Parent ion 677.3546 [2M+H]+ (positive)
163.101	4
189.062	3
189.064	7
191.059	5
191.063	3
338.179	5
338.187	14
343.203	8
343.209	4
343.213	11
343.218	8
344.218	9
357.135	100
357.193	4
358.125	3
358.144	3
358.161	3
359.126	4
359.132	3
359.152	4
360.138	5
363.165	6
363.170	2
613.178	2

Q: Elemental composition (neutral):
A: C19H22N4O2
Q: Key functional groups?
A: methoxy; secondary amine; benzene ring; pyridine; pyrazole
Q: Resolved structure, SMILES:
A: COc1ccc(CNCc2c(C)n(C)n(-c3ccccc3)c2=O)cn1
Q: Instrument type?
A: Bruker timsTOF Pro 2
Q: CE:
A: 40 eV
Q: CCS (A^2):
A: 255.9
